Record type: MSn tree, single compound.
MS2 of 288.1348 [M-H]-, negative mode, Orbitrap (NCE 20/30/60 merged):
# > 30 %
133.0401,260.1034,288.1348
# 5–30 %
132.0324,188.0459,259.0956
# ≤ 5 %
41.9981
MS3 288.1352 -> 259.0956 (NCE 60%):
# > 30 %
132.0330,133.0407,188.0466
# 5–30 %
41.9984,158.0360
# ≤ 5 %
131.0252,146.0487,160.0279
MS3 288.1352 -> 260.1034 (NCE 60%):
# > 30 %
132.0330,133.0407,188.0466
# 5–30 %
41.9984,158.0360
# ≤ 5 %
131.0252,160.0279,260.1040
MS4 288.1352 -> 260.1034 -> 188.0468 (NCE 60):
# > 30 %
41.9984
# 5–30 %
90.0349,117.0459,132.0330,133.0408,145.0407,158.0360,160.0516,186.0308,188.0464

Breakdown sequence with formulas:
C15H18N3O3- -(C2H5)-> C13H13N3O3-
C15H18N3O3- -(C2H4)-> C13H14N3O3- -(C4H8O)-> C9H6N3O2-
Question: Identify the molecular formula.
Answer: C15H19N3O3
Question: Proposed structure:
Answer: CCOc1nc2ccc(C(=O)NCC3CCCO3)cc2[nH]1
